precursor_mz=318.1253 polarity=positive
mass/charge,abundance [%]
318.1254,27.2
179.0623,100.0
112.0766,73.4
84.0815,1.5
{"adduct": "[M+H]+", "formula": "C16H16FN3O3", "fragments": "179.0623 C9H8FN2O+; 112.0766 C6H10NO+", "rdbe": "10", "name": "N-[4-(2-fluorophenyl)-1,3-oxazol-2-yl]-1-methyl-6-oxopiperidine-2-carboxamide", "smiles": "CN1C(=O)CCCC1C(=O)Nc1nc(-c2ccccc2F)co1", "instrument": "Bruker timsTOF Pro 2", "collision_energy": "20 eV", "ccs": "176.0"}
